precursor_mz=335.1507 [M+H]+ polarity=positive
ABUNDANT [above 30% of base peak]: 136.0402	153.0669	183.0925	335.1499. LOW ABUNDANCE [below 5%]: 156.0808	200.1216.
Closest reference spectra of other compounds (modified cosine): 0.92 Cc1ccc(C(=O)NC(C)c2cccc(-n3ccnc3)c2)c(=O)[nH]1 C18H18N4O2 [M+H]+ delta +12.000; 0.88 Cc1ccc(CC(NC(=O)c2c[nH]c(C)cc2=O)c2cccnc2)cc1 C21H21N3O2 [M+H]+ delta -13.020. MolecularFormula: C19H18N4O2. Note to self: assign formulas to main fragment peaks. 183.0925 C12H11N2+, 153.0669 C7H9N2O2+, 136.0402 C7H6NO2+. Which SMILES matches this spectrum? Cc1ccc(C(=O)NC(C)c2ccc(-c3cncnc3)cc2)c(=O)[nH]1. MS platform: Bruker timsTOF Pro 2. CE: 20 eV. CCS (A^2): 195.9.
